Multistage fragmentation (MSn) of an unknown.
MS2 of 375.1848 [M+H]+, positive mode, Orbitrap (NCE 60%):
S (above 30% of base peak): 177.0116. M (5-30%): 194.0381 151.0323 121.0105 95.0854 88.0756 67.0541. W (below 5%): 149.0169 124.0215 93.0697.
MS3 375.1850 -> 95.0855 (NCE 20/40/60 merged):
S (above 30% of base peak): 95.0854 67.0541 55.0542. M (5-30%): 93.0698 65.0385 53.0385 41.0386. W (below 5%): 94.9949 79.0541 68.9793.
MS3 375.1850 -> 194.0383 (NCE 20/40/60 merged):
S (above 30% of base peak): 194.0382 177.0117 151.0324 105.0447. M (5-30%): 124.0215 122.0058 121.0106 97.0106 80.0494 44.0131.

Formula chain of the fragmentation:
C19H27N4O2S+ -(C12H16N4O2S)-> C7H11+
C19H27N4O2S+ -(C11H19NO)-> C8H8N3OS+
1. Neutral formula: C19H26N4O2S
2. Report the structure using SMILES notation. CC(NC(=O)c1ccc(-c2ccn[nH]2)s1)C1(N2CCOCC2)CCCC1
